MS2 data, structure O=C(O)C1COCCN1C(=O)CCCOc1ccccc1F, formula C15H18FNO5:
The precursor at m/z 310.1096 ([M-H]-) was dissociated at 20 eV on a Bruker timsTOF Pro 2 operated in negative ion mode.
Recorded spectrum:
Intense (>30%):
111.0252 [C6H4FO-]
Moderate (5-30%):
130.0511 [C5H8NO3-] 310.1096 [C15H17FNO5-]
Collision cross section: 172.3
